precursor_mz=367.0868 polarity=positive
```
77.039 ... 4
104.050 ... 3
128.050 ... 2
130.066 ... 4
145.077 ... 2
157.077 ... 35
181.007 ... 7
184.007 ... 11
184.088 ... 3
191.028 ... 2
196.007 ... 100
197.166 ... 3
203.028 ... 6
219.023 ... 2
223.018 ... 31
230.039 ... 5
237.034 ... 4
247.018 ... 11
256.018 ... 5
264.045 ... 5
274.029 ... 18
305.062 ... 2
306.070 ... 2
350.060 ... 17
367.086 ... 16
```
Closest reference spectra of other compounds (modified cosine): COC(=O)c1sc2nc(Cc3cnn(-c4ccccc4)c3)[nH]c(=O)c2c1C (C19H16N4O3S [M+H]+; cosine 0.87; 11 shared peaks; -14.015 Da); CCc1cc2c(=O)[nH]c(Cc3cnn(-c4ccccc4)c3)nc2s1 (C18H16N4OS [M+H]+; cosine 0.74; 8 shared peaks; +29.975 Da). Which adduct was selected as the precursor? [M+H]+. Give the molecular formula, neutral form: C18H14N4O3S. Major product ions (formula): 350.060 C18H12N3O3S+; 274.029 C12H8N3O3S+; 256.018 C12H6N3O2S+; 181.007 C7H5N2O2S+; 157.077 C10H9N2+. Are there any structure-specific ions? 77.039 = phenyl. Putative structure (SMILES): Cc1c(C(=O)O)sc2nc(Cc3cnn(-c4ccccc4)c3)[nH]c(=O)c12. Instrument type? Bruker timsTOF Pro 2. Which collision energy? 40 eV. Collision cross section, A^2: 191.8.
